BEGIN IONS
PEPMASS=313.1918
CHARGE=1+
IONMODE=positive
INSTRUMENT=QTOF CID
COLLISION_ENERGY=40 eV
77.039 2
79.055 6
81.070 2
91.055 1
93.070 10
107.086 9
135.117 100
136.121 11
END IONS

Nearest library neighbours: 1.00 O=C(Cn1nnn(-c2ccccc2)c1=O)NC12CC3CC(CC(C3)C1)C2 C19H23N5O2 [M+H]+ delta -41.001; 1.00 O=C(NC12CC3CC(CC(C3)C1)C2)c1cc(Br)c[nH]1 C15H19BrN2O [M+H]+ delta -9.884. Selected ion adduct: [M+H]+. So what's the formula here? C19H24N2O2. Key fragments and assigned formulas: 135.117 C10H15+; 107.086 C8H11+; 93.070 C7H9+. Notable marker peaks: 77.039 = phenyl. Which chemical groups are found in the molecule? amide; benzene ring. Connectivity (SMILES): CC(=O)Nc1cccc(C(=O)NC23CC4CC(CC(C4)C2)C3)c1.
